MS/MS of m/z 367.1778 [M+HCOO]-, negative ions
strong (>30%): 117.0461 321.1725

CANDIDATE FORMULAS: C19H22N4O (+0.7 ppm), C15H27FO6 (+1.3 ppm), C9H20F2N10O (+2.0 ppm); 25 CHNOPSFCl formulas within 10 ppm
FORMULA: C19H22N4O
FRAGMENTS: 321.1725 C19H21N4O-; 117.0461 C7H5N2-
NEUTRAL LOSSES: CH2O2 (formic acid from the adduct) to 321.1725
NAME: 3-[3-(1H-1,3-benzodiazol-1-yl)propyl]-1-[(2-methylphenyl)methyl]urea
SMILES: c1(C)ccccc1CNC(=O)NCCCn1cnc2ccccc21
INSTRUMENT: Bruker timsTOF Pro 2
COLLISION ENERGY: stepped 20/40/60 eV
CCS: 193.8
